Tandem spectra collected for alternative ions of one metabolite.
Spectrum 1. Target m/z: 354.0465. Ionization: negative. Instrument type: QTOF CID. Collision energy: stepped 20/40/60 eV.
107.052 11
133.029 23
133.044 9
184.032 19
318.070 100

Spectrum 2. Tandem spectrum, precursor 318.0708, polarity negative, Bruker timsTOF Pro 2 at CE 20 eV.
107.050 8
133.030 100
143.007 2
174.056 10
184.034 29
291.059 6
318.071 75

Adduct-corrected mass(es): 319.0771 from 354.0465 as [M+Cl]-, 319.0781 from 318.0708 as [M-H]-.
Formula	C17H15ClFNO2
Fragments	from the [M-H]- precursor, 291.059 C16H13ClFO2-; 184.034 C9H8ClFN-; 174.056 C10H8NO2-; 133.030 C8H5O2-; 107.050 C7H7O-
Smiles	O=C(Cc1ccccc1O)NC1CC1c1ccc(Cl)c(F)c1
